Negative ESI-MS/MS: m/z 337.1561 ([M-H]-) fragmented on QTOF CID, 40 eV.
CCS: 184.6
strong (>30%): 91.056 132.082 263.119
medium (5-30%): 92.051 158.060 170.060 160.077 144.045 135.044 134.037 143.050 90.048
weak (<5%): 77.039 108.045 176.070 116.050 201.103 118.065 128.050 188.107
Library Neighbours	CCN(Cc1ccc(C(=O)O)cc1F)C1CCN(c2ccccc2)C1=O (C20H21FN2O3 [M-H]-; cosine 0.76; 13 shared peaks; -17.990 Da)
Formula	C20H22N2O3
Precursor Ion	C20H21N2O3-
Fragments	263.119 C17H15N2O-; 170.060 C11H8NO-; 160.077 C10H10NO-; 158.060 C10H8NO-; 144.045 C9H6NO-; 132.082 C9H10N-; 92.051 C6H6N-; 91.056 C7H7-
Name	2-{[ethyl(2-oxo-1-phenylpyrrolidin-3-yl)amino]methyl}benzoic acid
Smiles	CCN(Cc1ccccc1C(=O)O)C1CCN(c2ccccc2)C1=O
